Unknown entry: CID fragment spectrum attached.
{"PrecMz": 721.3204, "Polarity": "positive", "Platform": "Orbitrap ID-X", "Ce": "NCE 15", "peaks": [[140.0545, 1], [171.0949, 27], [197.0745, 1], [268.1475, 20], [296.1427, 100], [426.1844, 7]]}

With [M+H]+ as the ion type, we get M = 721.3204 - 1.0073 = 720.3131.
For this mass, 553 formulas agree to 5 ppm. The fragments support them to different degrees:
C29H41F5N10O6 +0.1 ppm, 100%
C37H40N10O6 -0.1 ppm, 100%
C37H48N6O5S2 +0.5 ppm, 100%
Equally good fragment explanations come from C37H48N6O5S2 and C37H40N10O6. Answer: C37H48N6O5S2, with +0.5 ppm error and RDBE 17.
Major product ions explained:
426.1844 C23H28N3O3S+, loss of C14H21N3O2S
296.1427 C14H22N3O2S+, loss of C23H27N3O3S
268.1475 C13H22N3OS+, loss of C24H27N3O4S
171.0949 C8H15N2S+, loss of C29H34N4O5S
Structural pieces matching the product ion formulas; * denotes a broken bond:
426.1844 *NC(Cc1ccccc1)CC(O)C(Cc1ccccc1)NC(=O)OCc1cncs1
296.1427 *C(=O)C(NC(=O)N(C)Cc1csc(C(C)C)n1)C(C)C
268.1475 *C(NC(=O)N(C)Cc1csc(C(C)C)n1)C(C)C
171.0949 *N(C)Cc1csc(C(C)C)n1
Chemical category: Organic acids and derivatives > Carboxylic acids and derivatives > Amino acids, peptides, and analogues
We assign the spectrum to ritonavir, formula C37H48N6O5S2, SMILES CC(C)c1nc(CN(C)C(=O)NC(C(=O)NC(Cc2ccccc2)CC(O)C(Cc2ccccc2)NC(=O)OCc2cncs2)C(C)C)cs1.
